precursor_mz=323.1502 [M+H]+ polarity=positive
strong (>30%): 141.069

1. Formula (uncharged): C18H18N4O2
2. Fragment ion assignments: 141.069 C11H9+
3. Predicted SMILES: Cc1noc(C2CN(C(=O)NCc3cccc4ccccc34)C2)n1
4. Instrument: Orbitrap ID-X
5. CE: NCE 15%
